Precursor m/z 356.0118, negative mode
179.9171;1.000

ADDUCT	[M-H]-
FORMULA	C15H14Cl3N3O
FRAGMENTS	179.9171 C5HCl3N-
RDBE	9
SMILES	Cc1ccnc(C(C)C)c1NC(=O)c1cc(Cl)c(Cl)nc1Cl
INSTRUMENT	Orbitrap ID-X
COLLISION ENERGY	30% (normalized)
